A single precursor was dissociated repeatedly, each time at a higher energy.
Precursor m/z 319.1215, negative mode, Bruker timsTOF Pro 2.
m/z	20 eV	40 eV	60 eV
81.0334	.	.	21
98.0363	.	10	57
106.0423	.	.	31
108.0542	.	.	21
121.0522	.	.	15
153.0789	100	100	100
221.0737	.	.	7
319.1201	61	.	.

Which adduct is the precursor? [M-H]-. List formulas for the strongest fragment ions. 121.0522 C5H5N4-, 98.0363 C3H4N3O-, 81.0334 C5H5O-. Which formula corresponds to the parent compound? C15H17FN4O3. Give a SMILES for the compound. COc1ccc(CC(=O)NC2CCOC2c2ncn[nH]2)c(F)c1.
